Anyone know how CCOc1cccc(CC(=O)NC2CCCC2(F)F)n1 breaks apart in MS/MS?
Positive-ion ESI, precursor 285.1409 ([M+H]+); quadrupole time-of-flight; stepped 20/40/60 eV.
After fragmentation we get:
m/z 80.050: 463 / 81.034: 95 / 91.055: 39 / 93.070: 48 / 108.045: 307 / 135.056: 57 / 136.039: 76 / 136.076: 999 / 164.071: 361 / 257.110: 48 / 267.131: 55 / 285.141: 946.
CCS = 166.8
